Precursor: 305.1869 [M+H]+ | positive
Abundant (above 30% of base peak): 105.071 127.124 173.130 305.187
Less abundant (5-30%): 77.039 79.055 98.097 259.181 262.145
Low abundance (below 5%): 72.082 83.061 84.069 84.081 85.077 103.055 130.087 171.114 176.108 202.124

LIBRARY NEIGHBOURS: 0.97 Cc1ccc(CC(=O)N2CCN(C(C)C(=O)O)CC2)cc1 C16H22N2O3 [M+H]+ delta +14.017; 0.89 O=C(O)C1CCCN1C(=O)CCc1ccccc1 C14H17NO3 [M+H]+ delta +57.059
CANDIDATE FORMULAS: C10H24N8OS (+0.8 ppm), C17H24N2O3 (+3.1 ppm), C14H28N2O3S (-8.0 ppm); 16 CHNOPSFCl formulas within 10 ppm
FORMULA: C17H24N2O3
FRAGMENTS: 262.145 C15H20NO3+; 259.181 C16H23N2O+; 173.130 C8H17N2O2+; 127.124 C7H15N2+; 105.071 C8H9+; 98.097 C6H12N+; 79.055 C6H7+; 77.039 C6H5+
DIAGNOSTIC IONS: 77.039 = phenyl
GROUPS: carboxylic acid, amide, tertiary amine, benzene ring, piperazine
SMILES: CCC(C(=O)O)N1CCN(C(=O)Cc2ccc(C)cc2)CC1
NAME: 2-{4-[2-(4-methylphenyl)acetyl]piperazin-1-yl}butanoic acid
INSTRUMENT: Bruker timsTOF Pro 2
COLLISION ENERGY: 20/40/60 eV combined
CCS: 171.1
